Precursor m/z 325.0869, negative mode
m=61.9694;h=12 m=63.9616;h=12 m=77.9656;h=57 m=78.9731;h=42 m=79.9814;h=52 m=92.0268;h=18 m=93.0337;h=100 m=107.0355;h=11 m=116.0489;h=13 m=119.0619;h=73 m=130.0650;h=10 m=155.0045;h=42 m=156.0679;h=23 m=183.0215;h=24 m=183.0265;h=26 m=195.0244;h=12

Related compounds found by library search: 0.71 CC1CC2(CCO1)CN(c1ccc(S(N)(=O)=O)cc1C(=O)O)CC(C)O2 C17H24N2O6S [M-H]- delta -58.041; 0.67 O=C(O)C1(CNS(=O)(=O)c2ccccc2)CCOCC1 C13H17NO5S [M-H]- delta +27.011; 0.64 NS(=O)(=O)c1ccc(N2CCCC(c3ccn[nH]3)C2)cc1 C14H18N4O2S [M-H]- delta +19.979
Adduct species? [M-H]-
Suggest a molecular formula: C14H18N2O5S
Can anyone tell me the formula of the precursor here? C14H17N2O5S-
Fragmentation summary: 155.0045 C6H5NO2S-; 93.0337 C6H5O-; 79.9814 H2NO2S-; 78.9731 HNO2S-; 77.9656 NO2S-
Structural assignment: NS(=O)(=O)c1ccc(N2CCOC(C3CC3)C2)c(C(=O)O)c1
MS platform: Bruker timsTOF Pro 2
Collision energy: 60 eV
Collision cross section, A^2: 178.9
